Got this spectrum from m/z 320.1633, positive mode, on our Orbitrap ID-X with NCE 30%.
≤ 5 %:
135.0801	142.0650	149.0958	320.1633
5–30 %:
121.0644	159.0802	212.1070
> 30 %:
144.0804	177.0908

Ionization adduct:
[M+H]+
Monoisotopic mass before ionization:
319.1572
Which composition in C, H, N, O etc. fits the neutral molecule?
C21H21NO2
Any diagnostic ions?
121.0644 = methoxybenzyl
Compound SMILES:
c1cccc2ccc(NC(=O)CCCc3ccc(OC)cc3)cc12
